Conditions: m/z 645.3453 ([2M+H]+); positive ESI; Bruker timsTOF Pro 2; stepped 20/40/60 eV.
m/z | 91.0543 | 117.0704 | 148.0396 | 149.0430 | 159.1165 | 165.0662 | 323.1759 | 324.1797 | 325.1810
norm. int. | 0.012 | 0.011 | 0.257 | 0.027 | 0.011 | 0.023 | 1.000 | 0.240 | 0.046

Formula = C20H22N2O2
Smiles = CC1(c2ccccc2)CCCN(C(=O)c2cccc(C(N)=O)c2)C1
Name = 3-(3-methyl-3-phenylpiperidine-1-carbonyl)benzamide
